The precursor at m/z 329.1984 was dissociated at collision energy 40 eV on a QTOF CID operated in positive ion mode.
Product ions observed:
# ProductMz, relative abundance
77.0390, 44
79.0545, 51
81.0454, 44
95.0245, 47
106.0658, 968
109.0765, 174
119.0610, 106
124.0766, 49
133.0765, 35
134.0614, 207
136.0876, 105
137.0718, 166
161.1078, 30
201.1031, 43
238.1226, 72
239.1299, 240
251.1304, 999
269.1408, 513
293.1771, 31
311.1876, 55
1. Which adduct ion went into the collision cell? [M+H]+
2. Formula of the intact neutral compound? C18H24N4O2
3. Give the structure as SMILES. Cc1cnc(C(=O)NC2CCOC2c2ccnn2C(C)C)cc1C
